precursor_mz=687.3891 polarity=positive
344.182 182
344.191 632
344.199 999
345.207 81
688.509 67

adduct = [2M+H]+
neutral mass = 343.1896
formula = C19H25N3O3
instrument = Bruker timsTOF Pro 2
collision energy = 20 eV
ccs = 270.4
